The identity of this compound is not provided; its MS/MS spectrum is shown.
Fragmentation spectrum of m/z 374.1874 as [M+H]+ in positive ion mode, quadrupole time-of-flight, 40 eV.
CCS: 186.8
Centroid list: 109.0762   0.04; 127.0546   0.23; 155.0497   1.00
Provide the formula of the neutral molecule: C23H23N3O2
Structural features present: amide, benzene ring, pyridine, piperidine
What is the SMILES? Cc1cccnc1NC(=O)C1CCCN(C(=O)c2cccc3ccccc23)C1
Name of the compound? N-(3-methylpyridin-2-yl)-1-(naphthalene-1-carbonyl)piperidine-3-carboxamide
